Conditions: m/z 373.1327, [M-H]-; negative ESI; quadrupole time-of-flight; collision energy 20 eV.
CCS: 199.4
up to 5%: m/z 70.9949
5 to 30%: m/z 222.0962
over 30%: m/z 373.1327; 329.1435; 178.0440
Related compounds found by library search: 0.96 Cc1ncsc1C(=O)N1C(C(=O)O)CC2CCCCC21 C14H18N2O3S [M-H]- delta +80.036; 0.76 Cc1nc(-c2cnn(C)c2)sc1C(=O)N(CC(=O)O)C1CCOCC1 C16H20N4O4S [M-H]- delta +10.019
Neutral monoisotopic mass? 374.1413
Based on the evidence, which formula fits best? C18H22N4O3S
Neutral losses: CO2 (carbon dioxide) to 329.1435
Proposed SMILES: C12CCCCC1N(C(=O)c1sc(-c3cnn(C)c3)nc1C)C(C(=O)O)C2
